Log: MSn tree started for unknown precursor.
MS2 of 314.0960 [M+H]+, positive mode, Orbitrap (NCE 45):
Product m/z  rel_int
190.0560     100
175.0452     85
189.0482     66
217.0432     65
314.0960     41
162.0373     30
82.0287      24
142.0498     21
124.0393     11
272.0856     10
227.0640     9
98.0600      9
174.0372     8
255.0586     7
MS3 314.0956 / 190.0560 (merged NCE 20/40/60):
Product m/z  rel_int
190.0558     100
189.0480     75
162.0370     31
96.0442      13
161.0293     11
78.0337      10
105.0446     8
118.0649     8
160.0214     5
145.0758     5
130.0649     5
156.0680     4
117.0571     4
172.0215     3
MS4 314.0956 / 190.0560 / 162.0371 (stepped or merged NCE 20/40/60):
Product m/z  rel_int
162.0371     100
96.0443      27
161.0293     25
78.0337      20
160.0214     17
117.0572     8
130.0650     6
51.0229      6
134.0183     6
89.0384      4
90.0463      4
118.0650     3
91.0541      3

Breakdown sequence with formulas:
C16H16N3O2S+, minus C6H6NO2 gives C10H10N2S+, minus CH2N gives C9H8NS+
FORMULA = C16H15N3O2S
SMILES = Cc1noc(C)c1C(=O)NCc1ccnc(-c2cccs2)c1
